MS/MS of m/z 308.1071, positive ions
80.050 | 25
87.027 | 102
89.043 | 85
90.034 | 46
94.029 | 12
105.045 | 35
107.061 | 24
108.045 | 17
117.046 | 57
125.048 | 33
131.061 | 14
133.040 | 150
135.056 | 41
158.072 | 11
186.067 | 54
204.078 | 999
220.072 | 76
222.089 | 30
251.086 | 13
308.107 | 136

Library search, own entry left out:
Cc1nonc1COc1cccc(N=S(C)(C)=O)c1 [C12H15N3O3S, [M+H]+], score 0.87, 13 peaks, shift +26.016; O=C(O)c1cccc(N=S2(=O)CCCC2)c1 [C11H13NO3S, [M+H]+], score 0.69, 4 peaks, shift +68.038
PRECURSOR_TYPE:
[M+H]+
Which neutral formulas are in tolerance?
C9H20F2NO6P (+0.6 ppm), C11H18FN3O4S (-1.2 ppm), C14H17N3O3S (+2.5 ppm), C11H21ClF3NOS (+4.5 ppm); 45 CHNOPSFCl formulas within 10 ppm
So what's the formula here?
C14H17N3O3S
Give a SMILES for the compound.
C1CCCS1(=O)=Nc1cccc(OCc2nonc2C)c1
Instrument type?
Bruker timsTOF Pro 2
CE:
20 eV
Collision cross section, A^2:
165.0
